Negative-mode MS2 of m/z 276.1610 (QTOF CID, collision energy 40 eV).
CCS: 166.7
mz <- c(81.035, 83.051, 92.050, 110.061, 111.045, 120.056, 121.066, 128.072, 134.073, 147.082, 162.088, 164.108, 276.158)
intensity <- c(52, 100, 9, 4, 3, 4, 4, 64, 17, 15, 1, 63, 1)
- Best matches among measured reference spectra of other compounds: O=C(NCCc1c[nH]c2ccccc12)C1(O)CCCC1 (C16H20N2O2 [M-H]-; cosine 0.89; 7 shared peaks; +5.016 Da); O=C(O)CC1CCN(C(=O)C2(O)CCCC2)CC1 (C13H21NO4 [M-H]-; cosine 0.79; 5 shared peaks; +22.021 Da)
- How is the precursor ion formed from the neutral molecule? [M-H]-
- Deduce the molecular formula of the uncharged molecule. C16H23NO3
- SMILES: Cc1cc(CCNC(=O)C2(O)CCCC2)cc(C)c1O
- Name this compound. 1-hydroxy-N-[2-(4-hydroxy-3,5-dimethylphenyl)ethyl]cyclopentane-1-carboxamide
